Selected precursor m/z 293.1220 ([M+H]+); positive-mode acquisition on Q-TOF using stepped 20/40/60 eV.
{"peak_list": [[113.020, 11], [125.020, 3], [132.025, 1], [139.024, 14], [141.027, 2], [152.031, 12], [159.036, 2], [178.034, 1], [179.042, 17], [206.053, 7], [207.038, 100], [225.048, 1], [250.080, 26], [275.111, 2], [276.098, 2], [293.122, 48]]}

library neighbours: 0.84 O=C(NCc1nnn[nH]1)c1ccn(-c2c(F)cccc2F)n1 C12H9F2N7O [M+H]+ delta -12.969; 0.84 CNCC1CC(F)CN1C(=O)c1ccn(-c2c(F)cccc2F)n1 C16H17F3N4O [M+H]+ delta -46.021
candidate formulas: C6H16ClF3N8 (+3.0 ppm), C14H14F2N4O (+4.0 ppm), C11H18F2N4OS (-7.6 ppm), C10H21N4O2PS (+8.4 ppm); 30 CHNOPSFCl formulas within 10 ppm
formula: C14H14F2N4O
precursor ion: C14H15F2N4O+
fragments: 250.080 C12H10F2N3O+; 207.038 C10H5F2N2O+; 179.042 C9H5F2N2+
rdbe: 9
smiles: O=C(c1ccn(-c2c(F)cccc2F)n1)N1CCNCC1
